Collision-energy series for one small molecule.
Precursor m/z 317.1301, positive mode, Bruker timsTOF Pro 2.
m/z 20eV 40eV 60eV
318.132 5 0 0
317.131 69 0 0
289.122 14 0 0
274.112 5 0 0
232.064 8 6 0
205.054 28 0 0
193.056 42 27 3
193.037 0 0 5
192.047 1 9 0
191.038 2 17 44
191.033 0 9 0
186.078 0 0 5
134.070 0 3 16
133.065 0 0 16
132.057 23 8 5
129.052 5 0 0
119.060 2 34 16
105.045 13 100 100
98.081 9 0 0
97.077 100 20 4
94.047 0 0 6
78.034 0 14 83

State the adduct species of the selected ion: [M+H]+. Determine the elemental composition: C13H16N8S. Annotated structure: CCCn1nnnc1CSc1nnc(-c2cccnc2)n1C.
